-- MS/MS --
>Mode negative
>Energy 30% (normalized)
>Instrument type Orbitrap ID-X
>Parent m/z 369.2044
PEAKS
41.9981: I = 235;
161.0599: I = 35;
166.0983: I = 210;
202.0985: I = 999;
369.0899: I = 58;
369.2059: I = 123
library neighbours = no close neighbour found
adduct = [M-H]-
neutral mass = 370.2117
candidate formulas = C19H26N6O2 (-0.1 ppm), C14H27ClN10 (+2.2 ppm), C14H29F3N6S (-2.6 ppm), C14H26F4N6O (+3.4 ppm), C16H32F2N2O3S (+4.1 ppm); 24 CHNOPSFCl formulas within 5 ppm
formula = C19H26N6O2
precursor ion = C19H25N6O2-
smiles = Cc1nn(C)c(C)c1CC(=O)NC1CC(=O)N(C2CC2)C1c1ccnn1C
